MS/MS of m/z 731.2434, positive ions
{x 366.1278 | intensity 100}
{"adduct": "[2M+H]+", "neutral_mass": "365.1198", "formula": "C20H19N3O2S", "instrument": "Bruker timsTOF Pro 2", "collision_energy": "20 eV", "ccs": "260.4"}
